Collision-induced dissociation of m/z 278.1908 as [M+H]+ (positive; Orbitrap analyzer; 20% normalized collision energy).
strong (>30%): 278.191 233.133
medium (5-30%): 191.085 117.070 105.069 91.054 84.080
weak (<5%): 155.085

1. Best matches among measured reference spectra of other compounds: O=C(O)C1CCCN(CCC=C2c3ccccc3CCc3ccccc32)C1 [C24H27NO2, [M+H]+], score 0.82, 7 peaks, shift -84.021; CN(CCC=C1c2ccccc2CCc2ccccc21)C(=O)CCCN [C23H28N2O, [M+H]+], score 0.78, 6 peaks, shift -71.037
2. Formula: C20H23N
3. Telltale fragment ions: 91.054 = benzyl/tropylium
4. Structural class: Benzenoids > Dibenzocycloheptenes
5. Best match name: amitriptyline
6. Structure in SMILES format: CN(C)CCC=C1c2ccccc2CCc2ccccc21
